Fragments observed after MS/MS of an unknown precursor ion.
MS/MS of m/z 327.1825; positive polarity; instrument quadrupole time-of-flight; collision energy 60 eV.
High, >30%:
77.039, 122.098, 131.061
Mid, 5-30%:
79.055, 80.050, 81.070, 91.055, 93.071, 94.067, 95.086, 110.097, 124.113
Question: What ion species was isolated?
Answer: [M+H]+
Question: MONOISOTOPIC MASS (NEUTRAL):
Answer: 326.1743
Question: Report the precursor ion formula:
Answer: C18H23N4O2+
Question: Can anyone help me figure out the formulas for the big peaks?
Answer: 131.061 C8H7N2+, 124.113 C8H14N+, 122.098 C8H12N+, 95.086 C7H11+, 93.071 C7H9+, 91.055 C7H7+, 81.070 C6H9+, 77.039 C6H5+
Question: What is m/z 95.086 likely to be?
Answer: C7H11+
Question: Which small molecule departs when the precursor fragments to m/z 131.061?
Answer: C10H16N2O2
Question: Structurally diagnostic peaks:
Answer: 77.039 = phenyl
Question: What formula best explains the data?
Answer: C18H22N4O2
Question: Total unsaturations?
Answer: 10
Question: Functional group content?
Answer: amide; tertiary amine; benzene ring; pyrrolidine
Question: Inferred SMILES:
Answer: n1c(-c2ccccc2)noc1C12CCCC1CN(CC(=O)NC)C2
